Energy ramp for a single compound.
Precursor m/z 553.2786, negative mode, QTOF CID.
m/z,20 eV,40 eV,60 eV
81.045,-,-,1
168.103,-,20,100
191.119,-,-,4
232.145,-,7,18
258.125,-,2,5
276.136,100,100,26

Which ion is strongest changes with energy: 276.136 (C14H18N3O3-) at the low end, 168.103 (C9H14NO2-) at the high end.
1. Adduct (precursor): [2M-H]-
2. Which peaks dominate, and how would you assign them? 276.136 C14H18N3O3-; 232.145 C13H18N3O-; 168.103 C9H14NO2-
3. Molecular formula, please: C14H19N3O3
4. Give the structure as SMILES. Cc1[nH]ncc1C(=O)N1C(C(=O)O)CC2CCCCC21
5. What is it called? 1-(5-methyl-1H-pyrazole-4-carbonyl)-octahydro-1H-indole-2-carboxylic acid
